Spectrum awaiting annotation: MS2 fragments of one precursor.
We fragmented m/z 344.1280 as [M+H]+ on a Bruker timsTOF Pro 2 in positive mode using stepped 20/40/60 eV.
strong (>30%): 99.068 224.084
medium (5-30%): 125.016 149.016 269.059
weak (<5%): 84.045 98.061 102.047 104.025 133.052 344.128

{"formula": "C17H18ClN5O", "smiles": "CN1CCOC(C(Nc2cnc(C#N)cn2)c2ccc(Cl)cc2)C1", "name": "5-{[(4-chlorophenyl)(4-methylmorpholin-2-yl)methyl]amino}pyrazine-2-carbonitrile"}
